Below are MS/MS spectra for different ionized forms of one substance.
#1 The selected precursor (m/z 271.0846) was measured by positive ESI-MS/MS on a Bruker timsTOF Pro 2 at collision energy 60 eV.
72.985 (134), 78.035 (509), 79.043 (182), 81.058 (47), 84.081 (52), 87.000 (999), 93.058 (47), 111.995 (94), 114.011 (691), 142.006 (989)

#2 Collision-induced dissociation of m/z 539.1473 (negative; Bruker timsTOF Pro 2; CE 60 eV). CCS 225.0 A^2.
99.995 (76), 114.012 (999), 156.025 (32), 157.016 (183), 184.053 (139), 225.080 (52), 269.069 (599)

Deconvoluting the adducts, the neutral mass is 270.0773 from 271.0846 as [M+H]+; 270.0773 from 539.1473 as [2M-H]-.
1. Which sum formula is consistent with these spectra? C12H15ClN2O3
2. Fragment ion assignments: from the [M+H]+ precursor, 142.006 C6H5ClNO+, 114.011 C5H5ClN+, 111.995 C5H3ClN+, 79.043 C5H5N+, 78.035 C5H4N+
3. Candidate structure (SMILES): Cn1cc(Cl)cc1C(=O)NC(C)(C(=O)O)C1CC1
